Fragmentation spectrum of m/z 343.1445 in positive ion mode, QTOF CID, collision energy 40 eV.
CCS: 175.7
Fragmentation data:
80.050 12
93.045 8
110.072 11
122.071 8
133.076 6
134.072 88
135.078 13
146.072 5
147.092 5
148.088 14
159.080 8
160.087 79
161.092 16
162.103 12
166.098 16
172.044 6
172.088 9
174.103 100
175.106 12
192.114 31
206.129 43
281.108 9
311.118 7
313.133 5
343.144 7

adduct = [M+H]+
neutral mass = 342.1362
fragments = 174.103 C10H12N3+, 160.087 C9H10N3+, 134.072 C7H8N3+
formula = C14H22N4O4S
groups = methoxy; aniline nitrogen; sulfonamide; pyrrolidine; pyrimidine
smiles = COC1CC(CNS(=O)(=O)C2COC2)N(c2cc(C)ncn2)C1
